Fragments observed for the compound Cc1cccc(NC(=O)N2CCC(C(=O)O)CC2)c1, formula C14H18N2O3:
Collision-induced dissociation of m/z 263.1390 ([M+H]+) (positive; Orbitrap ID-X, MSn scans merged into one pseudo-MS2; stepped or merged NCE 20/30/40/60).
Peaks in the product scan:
above 30% of base peak: 84.081 [C5H10N+], 112.075 [C6H10NO+], 130.086 [C6H12NO2+], 263.138 [C14H19N2O3+]. 5-30%: 55.054 [C4H7+], 56.049 [C3H6N+], 67.054 [C5H7+], 91.054 [C7H7+], 94.065 [C6H8N+], 128.070 [C6H10NO2+], 156.065 [C7H10NO3+]. below 5%: 68.049 [C4H6N+].
